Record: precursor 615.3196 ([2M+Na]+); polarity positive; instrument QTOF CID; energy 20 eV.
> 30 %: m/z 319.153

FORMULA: C17H20N4O
FRAGMENTS: 319.153 C17H20N4NaO+
